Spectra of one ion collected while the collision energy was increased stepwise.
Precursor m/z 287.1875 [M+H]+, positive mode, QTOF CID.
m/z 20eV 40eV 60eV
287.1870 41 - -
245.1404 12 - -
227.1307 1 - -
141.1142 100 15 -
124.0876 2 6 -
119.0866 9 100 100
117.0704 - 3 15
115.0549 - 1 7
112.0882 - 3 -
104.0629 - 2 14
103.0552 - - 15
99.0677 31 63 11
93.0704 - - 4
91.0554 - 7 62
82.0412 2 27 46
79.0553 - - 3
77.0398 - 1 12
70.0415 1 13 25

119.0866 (C9H11+) becomes the base peak at high energy, while 141.1142 (C6H13N4+) holds that role at low energy.
{"fragments": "245.1404 C13H17N4O+; 141.1142 C6H13N4+; 119.0866 C9H11+; 117.0704 C9H9+; 104.0629 C8H8+; 103.0552 C8H7+; 99.0677 C3H7N4+; 91.0554 C7H7+", "formula": "C16H22N4O", "smiles": "Cc1ccc(C)c(CC(=O)NCc2nncn2C(C)C)c1"}
